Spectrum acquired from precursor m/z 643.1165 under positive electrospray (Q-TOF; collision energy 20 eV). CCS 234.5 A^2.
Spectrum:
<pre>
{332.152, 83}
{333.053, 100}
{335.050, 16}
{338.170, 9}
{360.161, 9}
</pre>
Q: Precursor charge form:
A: [2M+Na]+
Q: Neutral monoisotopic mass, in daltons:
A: 310.0633
Q: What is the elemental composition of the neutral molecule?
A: C13H12ClFN4O2
Q: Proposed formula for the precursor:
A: C26H24Cl2F2N8NaO4+
